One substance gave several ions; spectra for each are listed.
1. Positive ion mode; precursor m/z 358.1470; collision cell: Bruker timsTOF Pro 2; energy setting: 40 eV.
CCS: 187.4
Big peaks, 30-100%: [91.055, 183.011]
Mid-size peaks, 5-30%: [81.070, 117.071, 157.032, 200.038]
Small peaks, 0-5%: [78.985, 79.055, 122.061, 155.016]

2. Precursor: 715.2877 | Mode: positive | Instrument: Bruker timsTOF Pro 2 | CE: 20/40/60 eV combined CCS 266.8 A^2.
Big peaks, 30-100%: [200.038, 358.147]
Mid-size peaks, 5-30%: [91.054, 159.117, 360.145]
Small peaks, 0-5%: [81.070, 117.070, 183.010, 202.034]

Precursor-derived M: 357.1397 from 358.1470 as [M+H]+; 357.1402 from 715.2877 as [2M+H]+.
Molecular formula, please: C20H23NO3S
What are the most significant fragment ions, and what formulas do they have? from the [2M+H]+ precursor, 358.147 C20H24NO3S+, 200.038 C8H10NO3S+, 183.010 C8H7O3S+, 159.117 C12H15+, 91.054 C7H7+
Assigned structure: C1CCCC1(CNC(=O)c1cccc(S(C)(=O)=O)c1)c1ccccc1
So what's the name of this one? 3-methanesulfonyl-N-[(1-phenylcyclopentyl)methyl]benzamide
